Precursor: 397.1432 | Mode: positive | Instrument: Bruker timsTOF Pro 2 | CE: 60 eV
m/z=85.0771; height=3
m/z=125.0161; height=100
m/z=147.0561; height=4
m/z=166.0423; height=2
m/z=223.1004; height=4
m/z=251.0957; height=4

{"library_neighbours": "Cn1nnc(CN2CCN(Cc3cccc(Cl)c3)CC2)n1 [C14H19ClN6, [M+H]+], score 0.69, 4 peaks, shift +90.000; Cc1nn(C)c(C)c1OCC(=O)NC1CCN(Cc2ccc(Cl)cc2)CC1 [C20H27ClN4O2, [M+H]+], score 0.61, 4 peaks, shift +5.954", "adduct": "[M+H]+", "candidate_formulas": "C21H21ClN4O2 (+1.6 ppm), C10H24Cl2F2N8O2 (-2.0 ppm), C15H23ClF2N4O4 (-4.2 ppm), C16H21FN6O3S (-5.2 ppm); 161 CHNOPSFCl formulas within 10 ppm", "formula": "C21H21ClN4O2", "smiles": "CC(c1nc2ccccc2c(=O)[nH]1)N1CCN(Cc2ccc(Cl)cc2)C(=O)C1"}
